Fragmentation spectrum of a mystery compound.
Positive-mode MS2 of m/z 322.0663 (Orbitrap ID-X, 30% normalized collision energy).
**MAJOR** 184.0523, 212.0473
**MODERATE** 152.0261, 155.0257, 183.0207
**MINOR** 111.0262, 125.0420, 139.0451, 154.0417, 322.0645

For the [M+H]+ case the neutral comes to 322.0663 - 1.0073 = 321.0590 Da.
Accurate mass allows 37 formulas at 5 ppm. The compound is C16H16ClNO2S (0.0 ppm, 9 rings plus double bonds).
Breaking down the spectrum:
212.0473 C10H11ClNO2+, loss of C6H6S
184.0523 C9H11ClNO+, loss of C7H6OS
183.0207 C9H8ClO2+, loss of C7H9NS
155.0257 C8H8ClO+, loss of C8H9NOS
152.0261 C8H7ClN+, loss of C8H10O2S
In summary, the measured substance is c1(Cl)ccccc1C(C(=O)OC)N1CCc2ccsc2C1, of composition C16H16ClNO2S.
What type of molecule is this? Organic acids and derivatives > Carboxylic acids and derivatives > Amino acids, peptides, and analogues
